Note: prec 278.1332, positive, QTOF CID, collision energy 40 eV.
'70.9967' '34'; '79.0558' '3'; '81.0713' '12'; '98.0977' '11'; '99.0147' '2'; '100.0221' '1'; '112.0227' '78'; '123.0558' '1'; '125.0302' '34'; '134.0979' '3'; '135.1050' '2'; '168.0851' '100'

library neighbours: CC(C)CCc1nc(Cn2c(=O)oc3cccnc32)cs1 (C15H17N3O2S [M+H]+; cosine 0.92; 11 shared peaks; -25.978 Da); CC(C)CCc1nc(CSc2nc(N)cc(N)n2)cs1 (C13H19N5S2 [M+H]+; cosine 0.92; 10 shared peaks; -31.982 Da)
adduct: [M+H]+
formula: C14H19N3OS
precursor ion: C14H20N3OS+
fragments: 168.0851 C9H14NS+; 125.0302 C6H7NS+; 112.0227 C5H6NS+
smiles: Cc1ccc(=O)n(Cc2csc(CCC(C)C)n2)n1
